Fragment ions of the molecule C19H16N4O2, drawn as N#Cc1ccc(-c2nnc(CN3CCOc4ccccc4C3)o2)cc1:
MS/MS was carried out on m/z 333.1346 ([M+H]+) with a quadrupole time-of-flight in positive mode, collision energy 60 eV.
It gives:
strong (>30%): 105.070 [C8H9+] 162.092 [C10H12NO+]
medium (5-30%): 91.054 [C7H7+] 133.065 [C9H9O+] 107.049 [C7H7O+] 77.039 [C6H5+] 79.054 [C6H7+] 135.081 [C9H11O+] 103.054 [C8H7+] 107.086 [C8H11+]
weak (<5%): 115.055 [C9H7+] 117.070 [C9H9+] 160.076 [C10H10NO+]
Collision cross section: 187.4
